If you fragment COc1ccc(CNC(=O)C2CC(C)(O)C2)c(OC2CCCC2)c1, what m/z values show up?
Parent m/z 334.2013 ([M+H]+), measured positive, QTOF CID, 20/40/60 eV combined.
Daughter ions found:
(205.123 | 41),
(137.061 | 100),
(109.066 | 12),
(107.050 | 3),
(94.042 | 3),
(79.055 | 5),
(77.039 | 4),
(70.065 | 3)
